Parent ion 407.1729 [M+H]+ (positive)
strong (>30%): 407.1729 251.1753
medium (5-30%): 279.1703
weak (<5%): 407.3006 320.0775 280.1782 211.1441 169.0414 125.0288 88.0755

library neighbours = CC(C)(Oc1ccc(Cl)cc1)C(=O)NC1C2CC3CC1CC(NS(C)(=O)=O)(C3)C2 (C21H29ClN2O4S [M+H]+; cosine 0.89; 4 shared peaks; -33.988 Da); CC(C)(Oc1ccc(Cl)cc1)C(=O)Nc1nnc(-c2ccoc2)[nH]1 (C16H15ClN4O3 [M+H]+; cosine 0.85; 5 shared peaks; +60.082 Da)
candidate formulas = C21H27ClN2O4 (-0.8 ppm), C15H19F5N8 (+0.8 ppm), C12H31N4O7PS (+1.3 ppm), C22H22F4N2O (-3.0 ppm); 71 CHNOPSFCl formulas within 5 ppm
formula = C21H27ClN2O4
fragments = 279.1703 C15H23N2O3+, 251.1753 C14H23N2O2+, 211.1441 C11H19N2O2+, 169.0414 C9H10ClO+
smiles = CN1CC2(CC3CCC(C2)N3C(=O)C(C)(C)Oc2ccc(Cl)cc2)OCC1=O
instrument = Orbitrap ID-X
collision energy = NCE 20%
